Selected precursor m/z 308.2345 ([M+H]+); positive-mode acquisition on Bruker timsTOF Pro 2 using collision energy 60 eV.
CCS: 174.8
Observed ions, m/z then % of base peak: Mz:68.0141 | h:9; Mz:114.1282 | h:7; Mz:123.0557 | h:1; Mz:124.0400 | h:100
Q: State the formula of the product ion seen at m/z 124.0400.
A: C6H6NO2+
Q: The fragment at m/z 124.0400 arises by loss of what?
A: C11H24N2
Q: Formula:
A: C17H29N3O2
Q: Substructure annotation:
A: amide, tertiary amine, piperidine
Q: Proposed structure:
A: CCc1ocnc1C(=O)NCC(C)(C)N1CCCC(CC)C1
